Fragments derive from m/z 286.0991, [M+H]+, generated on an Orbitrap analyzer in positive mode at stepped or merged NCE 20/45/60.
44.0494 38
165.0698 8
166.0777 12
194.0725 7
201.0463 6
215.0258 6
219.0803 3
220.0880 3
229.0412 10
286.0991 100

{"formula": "C17H16ClNO", "precursor_ion": "C17H17ClNO+", "fragments": "229.0412 C14H10ClO+; 166.0777 C13H10+; 44.0494 C2H6N+", "class": "Organoheterocyclic compounds > Benzoxepines > Dibenzoxepines", "name": "Asenapine", "smiles": "CN1CC2c3ccccc3Oc3ccc(Cl)cc3C2C1"}
